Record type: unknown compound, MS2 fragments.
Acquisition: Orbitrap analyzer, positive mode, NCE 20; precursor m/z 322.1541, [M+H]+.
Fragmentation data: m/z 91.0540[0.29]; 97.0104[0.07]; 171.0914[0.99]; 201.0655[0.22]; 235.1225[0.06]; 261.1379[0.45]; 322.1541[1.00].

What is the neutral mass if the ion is [M+H]+? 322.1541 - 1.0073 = 321.1468 Da.
18 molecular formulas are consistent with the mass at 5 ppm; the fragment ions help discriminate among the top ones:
C9H17F2N9O2 -1.6 ppm, 97%
C19H19N3O2 -2.8 ppm, 97%
C10H21FN7O2P -3.2 ppm, 97%
C12H19N9S -4.9 ppm, 65%
Equal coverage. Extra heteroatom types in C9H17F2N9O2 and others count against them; C19H19N3O2 stands (-2.8 ppm, RDBE 12).
Product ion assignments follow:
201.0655 C11H9N2O2+, loss of C8H11N
171.0914 C11H11N2+, loss of C8H9NO2
91.0540 C7H7+, loss of C12H13N3O2; benzyl/tropylium
Bond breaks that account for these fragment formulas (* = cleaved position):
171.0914 *C(C)c1ncc(-c2ccccc2)[nH]1
91.0540 *Cc1ccccc1
Solution: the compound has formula C19H19N3O2 and SMILES CC(NC(=O)OCc1ccccc1)c1ncc(-c2ccccc2)[nH]1.
